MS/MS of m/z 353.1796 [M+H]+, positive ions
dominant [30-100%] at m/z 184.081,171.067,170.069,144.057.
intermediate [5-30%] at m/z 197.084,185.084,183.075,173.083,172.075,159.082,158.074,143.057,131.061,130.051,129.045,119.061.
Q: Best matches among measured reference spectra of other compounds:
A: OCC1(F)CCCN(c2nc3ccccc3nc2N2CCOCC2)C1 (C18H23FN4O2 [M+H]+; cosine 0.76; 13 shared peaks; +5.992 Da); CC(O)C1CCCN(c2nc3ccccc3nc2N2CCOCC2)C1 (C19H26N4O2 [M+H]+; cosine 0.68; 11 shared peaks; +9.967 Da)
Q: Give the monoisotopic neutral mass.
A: 352.1711
Q: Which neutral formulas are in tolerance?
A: C12H28N6O2S2 (+2.3 ppm), C17H22F2N4O2 (+3.5 ppm), C14H26ClF5N2 (+5.3 ppm), C12H23ClF2N8 (+6.0 ppm), C12H22F6N4O (+7.2 ppm); 47 CHNOPSFCl formulas within 10 ppm
Q: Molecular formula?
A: C17H22F2N4O2
Q: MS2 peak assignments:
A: 131.061 C8H7N2+; 129.045 C8H5N2+
Q: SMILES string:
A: CC1CN(c2nc3ccccc3nc2NCC(F)(F)CO)CC(C)O1
Q: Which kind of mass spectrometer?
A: Bruker timsTOF Pro 2
Q: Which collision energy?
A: 60 eV
